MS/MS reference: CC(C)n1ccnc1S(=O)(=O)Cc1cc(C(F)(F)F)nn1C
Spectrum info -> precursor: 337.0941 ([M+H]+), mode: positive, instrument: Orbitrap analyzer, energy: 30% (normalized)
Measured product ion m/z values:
strong (>30%): 111.0915 [C6H11N2+] 163.0476 [C6H6F3N2+] 211.0791 231.0854
medium (5-30%): 69.0446 [C3H5N2+] 81.0446 [C4H5N2+] 273.1324
weak (<5%): 143.0414 [C6H5F2N2+]
